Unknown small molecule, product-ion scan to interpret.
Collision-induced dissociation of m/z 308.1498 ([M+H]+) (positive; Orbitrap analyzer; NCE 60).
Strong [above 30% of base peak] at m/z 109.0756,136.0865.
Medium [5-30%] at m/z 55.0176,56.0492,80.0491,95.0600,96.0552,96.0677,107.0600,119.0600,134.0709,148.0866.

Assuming [M+H]+, what neutral mass results? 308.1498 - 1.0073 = 307.1425 Da.
Candidates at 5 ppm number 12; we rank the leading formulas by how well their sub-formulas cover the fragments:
C17H17N5O -2.6 ppm, 100%
C12H17F4N5 +1.7 ppm, 96%
C9H21N7O3S -0.4 ppm, 90%
C9H19ClFN9 -3.5 ppm, 85%
C11H22ClN5O3 +4.6 ppm, 43%
Top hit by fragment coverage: C17H17N5O [-2.6 ppm, RDBE 12]
Assigned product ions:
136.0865 C7H10N3+, loss of C10H8N2O
109.0756 C6H9N2+, loss of C11H9N3O
96.0552 C4H6N3+, loss of C13H12N2O
95.0600 C5H7N2+, loss of C12H11N3O
56.0492 C3H6N+, loss of C14H12N4O
Explained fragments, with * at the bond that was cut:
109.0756 *c1nc(C)cnc1C
56.0492 *C1CN(*)C1
Record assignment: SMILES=Cc1cnc(C)c(N2CC(c3nc(-c4ccccc4)no3)C2)n1; formula=C17H17N5O
